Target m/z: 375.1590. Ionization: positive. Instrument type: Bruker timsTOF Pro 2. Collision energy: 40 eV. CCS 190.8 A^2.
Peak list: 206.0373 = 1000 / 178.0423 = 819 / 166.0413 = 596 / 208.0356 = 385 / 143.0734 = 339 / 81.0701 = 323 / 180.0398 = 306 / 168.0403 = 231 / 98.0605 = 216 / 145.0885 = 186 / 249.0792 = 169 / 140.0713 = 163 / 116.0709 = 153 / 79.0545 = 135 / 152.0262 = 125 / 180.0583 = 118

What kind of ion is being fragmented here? [M+H]+
Give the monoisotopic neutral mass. 374.1510
Any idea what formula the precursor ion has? C19H24ClN4O2+
Major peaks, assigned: 140.0713 C7H10NO2+; 98.0605 C5H8NO+; 81.0701 C6H9+
What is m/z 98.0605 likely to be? C5H8NO+
Going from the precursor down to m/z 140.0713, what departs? C12H14ClN3
State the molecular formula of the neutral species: C19H23ClN4O2
RDBE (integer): 10
Functional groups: amide, benzene ring, morpholine, aryl chloride
SMILES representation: CCc1c(C(=O)N2CCOCC23CCCC3)nnn1-c1cccc(Cl)c1
